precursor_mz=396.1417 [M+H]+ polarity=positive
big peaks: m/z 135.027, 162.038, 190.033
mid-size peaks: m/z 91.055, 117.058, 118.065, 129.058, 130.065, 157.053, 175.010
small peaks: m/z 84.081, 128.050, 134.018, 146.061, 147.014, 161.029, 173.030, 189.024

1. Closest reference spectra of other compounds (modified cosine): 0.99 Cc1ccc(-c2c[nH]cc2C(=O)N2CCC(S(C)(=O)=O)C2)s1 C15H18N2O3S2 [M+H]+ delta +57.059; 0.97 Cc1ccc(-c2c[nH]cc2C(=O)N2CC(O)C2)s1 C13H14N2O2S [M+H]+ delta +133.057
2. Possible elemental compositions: C18H25N3O3S2 (+1.7 ppm), C15H27ClN3O5P (-8.3 ppm), C14H21N9OS2 (+8.5 ppm), C14H26F4NO3PS (+9.4 ppm); 133 CHNOPSFCl formulas within 10 ppm
3. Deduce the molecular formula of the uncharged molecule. C18H25N3O3S2
4. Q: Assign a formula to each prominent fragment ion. 190.033 C10H8NOS+; 189.024 C10H7NOS+; 175.010 C9H5NOS+; 162.038 C9H8NS+; 157.053 C10H7NO+; 147.014 C8H5NS+; 146.061 C9H8NO+; 84.081 C5H10N+
5. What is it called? N-ethyl-N-{1-[4-(5-methylthiophen-2-yl)-1H-pyrrole-3-carbonyl]piperidin-4-yl}methanesulfonamide
6. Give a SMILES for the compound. CCN(C1CCN(C(=O)c2c[nH]cc2-c2ccc(C)s2)CC1)S(C)(=O)=O
7. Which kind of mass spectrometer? Bruker timsTOF Pro 2
8. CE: 60 eV
9. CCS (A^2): 193.4
